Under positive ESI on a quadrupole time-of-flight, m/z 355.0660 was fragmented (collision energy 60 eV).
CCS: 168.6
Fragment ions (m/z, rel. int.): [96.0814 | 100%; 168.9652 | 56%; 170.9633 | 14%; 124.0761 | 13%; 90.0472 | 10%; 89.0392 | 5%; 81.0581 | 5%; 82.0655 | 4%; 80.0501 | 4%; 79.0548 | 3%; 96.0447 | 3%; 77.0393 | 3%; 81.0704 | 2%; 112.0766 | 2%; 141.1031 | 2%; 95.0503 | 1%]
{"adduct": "[M+H]+", "formula": "C15H19BrN2O3", "smiles": "NC(=O)CC1(O)CCCN(C(=O)Cc2cccc(Br)c2)C1"}
